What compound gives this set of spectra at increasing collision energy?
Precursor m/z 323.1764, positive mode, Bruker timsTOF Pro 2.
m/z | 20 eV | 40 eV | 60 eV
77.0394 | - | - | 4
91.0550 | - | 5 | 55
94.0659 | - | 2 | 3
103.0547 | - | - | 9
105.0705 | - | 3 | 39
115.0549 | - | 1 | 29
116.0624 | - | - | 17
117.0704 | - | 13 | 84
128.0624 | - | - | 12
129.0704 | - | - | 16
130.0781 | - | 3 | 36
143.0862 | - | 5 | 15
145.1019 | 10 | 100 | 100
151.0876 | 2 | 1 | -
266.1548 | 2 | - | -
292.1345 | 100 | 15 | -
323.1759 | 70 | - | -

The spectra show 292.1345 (C19H18NO2+) as the strongest signal at low energy, with 145.1019 (C11H13+) taking its place at high energy.
- Give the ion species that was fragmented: [M+H]+
- Which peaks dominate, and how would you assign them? 292.1345 C19H18NO2+, 145.1019 C11H13+, 143.0862 C11H11+, 130.0781 C10H10+, 129.0704 C10H9+, 128.0624 C10H8+, 117.0704 C9H9+, 116.0624 C9H8+
- What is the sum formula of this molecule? C20H22N2O2
- Output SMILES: CNC(=O)c1cccc(NC(=O)C2(C)CCCc3ccccc32)c1
- Identify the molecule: 1-methyl-N-[3-(methylcarbamoyl)phenyl]-1,2,3,4-tetrahydronaphthalene-1-carboxamide
